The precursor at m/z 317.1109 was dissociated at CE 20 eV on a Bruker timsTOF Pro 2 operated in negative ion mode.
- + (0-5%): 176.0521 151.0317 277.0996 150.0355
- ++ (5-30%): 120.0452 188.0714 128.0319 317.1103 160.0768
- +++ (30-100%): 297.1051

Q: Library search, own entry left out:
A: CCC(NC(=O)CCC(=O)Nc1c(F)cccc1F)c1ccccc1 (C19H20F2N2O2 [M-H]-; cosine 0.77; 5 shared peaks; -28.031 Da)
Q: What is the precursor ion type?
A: [M-H]-
Q: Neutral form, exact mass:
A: 318.1180
Q: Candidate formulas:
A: C17H16F2N2O2 (+0.6 ppm), C7H23ClN8S2 (+1.9 ppm), C22H19Cl (+2.0 ppm); 58 CHNOPSFCl formulas within 10 ppm
Q: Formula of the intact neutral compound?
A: C17H16F2N2O2
Q: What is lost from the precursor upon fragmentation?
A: FH (hydrogen fluoride) to 297.1051
Q: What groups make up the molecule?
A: amide; benzene ring; aryl fluoride
Q: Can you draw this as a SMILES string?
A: O=C(CCCNC(=O)c1ccccc1)Nc1c(F)cccc1F
